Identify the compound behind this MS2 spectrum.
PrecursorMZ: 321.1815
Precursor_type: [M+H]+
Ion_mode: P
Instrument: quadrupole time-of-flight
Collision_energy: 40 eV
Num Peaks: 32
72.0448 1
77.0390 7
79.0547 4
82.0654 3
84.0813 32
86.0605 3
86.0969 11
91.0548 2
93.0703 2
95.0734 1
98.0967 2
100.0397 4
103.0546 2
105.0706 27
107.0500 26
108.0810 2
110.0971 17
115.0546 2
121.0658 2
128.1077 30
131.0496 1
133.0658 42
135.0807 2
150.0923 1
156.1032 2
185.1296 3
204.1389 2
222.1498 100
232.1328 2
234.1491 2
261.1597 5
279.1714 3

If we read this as [M+H]+, the neutral should be 321.1815 - 1.0073 = 320.1742 Da.
At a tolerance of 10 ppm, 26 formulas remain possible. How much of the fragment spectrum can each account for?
C10H24N8O2S -0.2 ppm, 85%
C17H24N2O4 +1.9 ppm, 100%
C11H25N6O3P +5.1 ppm, 86%
C15H21FN6O -5.8 ppm, 97%
C10H21FN8O3 +6.7 ppm, 86%
m/z 185.1296 -> C9H17N2O2+ (from C17H24N2O4); no match within C15H21FN6O.
Preferred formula C17H24N2O4 -- +1.9 ppm, RDBE 7, strongest fragment support.
Key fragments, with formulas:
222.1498 C13H20NO2+, loss of C4H5NO2
133.0658 C9H9O+, loss of C8H16N2O3
128.1077 C7H14NO+, loss of C10H11NO3
105.0706 C8H9+, loss of C9H16N2O4
84.0813 C5H10N+, loss of C12H15NO4
Parts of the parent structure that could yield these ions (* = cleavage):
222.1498 *N1CC(COc2ccccc2)OC(C)(C)C1
133.0658 *CC(*)COc1ccccc1
128.1077 *CC1CN(*)CC(C)(C)O1
The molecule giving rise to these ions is CC(=O)NCC(=O)N1CC(COc2ccccc2)OC(C)(C)C1 (C17H24N2O4).
